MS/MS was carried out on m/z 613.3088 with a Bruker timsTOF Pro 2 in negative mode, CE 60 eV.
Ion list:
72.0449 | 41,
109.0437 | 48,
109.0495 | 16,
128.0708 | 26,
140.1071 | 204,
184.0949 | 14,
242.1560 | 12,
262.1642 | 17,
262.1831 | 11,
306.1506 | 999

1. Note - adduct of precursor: [2M-H]-
2. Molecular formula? C17H22FNO3
3. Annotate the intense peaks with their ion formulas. 306.1506 C17H21FNO3-; 140.1071 C8H14NO-; 72.0449 C3H6NO-
4. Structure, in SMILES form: CC(CCc1ccccc1F)C(=O)N1CCC(C(=O)O)CC1
